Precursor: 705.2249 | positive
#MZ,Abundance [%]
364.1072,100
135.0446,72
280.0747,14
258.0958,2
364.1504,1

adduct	[2M+Na]+
neutral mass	341.1176
formula	C18H16FN3O3
fragments	364.1072 C18H16FN3NaO3+, 280.0747 C15H12FNNaO2+, 135.0446 C8H7O2+
diagnostic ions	135.0446 = methylenedioxybenzyl or methoxybenzoyl
smiles	COc1ccccc1C(=O)NC(c1noc(C)n1)c1ccccc1F
name	N-[(2-fluorophenyl)(5-methyl-1,2,4-oxadiazol-3-yl)methyl]-2-methoxybenzamide
instrument	Bruker timsTOF Pro 2
collision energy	60 eV
ccs	260.4
